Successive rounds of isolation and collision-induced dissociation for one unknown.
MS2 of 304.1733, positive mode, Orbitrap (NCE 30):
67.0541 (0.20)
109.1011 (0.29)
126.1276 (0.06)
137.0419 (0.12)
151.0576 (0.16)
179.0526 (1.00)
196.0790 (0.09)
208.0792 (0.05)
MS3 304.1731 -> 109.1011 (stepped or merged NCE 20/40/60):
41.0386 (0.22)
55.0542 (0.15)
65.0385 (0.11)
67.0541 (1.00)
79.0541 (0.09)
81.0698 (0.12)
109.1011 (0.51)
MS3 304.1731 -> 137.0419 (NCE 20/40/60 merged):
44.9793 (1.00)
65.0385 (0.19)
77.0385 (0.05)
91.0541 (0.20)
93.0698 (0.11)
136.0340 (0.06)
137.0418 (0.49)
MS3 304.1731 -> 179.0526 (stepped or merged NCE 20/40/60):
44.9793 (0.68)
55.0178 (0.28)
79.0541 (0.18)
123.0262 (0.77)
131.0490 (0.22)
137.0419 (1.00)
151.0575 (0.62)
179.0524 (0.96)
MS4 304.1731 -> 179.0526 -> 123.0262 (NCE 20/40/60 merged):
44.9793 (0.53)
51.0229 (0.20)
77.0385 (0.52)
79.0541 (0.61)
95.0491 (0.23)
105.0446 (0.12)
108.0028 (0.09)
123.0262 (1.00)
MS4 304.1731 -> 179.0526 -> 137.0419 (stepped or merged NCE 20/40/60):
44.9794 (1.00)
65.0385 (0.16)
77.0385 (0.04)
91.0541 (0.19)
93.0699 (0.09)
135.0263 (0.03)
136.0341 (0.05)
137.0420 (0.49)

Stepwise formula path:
C18H26NOS+ -(C10H13NOS)-> C8H13+
C18H26NOS+ -(C10H17NO)-> C8H9S+
C18H26NOS+ -(C8H15N)-> C10H11OS+ -(C3H4O)-> C7H7S+
C18H26NOS+ -(C8H15N)-> C10H11OS+ -(C2H2O)-> C8H9S+
Q: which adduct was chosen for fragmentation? [M+H]+. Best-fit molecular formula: C18H25NOS. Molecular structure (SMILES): Cc1ccc(SCCC(=O)NCCC2=CCCCC2)cc1.
